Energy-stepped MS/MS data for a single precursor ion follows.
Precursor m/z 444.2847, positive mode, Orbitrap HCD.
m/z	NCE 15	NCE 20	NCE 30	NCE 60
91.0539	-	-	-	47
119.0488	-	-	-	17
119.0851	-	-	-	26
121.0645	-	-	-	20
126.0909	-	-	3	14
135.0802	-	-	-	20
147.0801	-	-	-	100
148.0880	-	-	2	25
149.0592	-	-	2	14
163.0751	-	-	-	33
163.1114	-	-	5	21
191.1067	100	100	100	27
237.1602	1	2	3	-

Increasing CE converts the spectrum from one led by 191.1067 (C12H15O2+) to one led by 147.0801 (C10H11O+).
1. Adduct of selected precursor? [M+H]+
2. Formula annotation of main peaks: 191.1067 C12H15O2+, 163.1114 C11H15O+, 163.0751 C10H11O2+, 149.0592 C9H9O2+, 147.0801 C10H11O+, 135.0802 C9H11O+, 126.0909 C7H12NO+, 121.0645 C8H9O+
3. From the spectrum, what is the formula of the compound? C25H37N3O4
4. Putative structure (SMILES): CCOc1cc2c(cc1CNC(=O)N1CCC(CC(=O)NC3CCCC3)CC1)OC(C)C2
